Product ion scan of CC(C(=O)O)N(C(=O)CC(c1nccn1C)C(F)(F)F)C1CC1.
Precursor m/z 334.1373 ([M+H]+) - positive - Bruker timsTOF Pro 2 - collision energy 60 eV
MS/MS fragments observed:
strong (>30%): 137.052 157.058 163.049 [C6H6F3N2+]
medium (5-30%): 96.025 107.061 113.052 122.022 177.064 [C7H8F3N2+] 205.059 [C8H8F3N2O+]
weak (<5%): 106.053 116.032
CCS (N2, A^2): 166.9
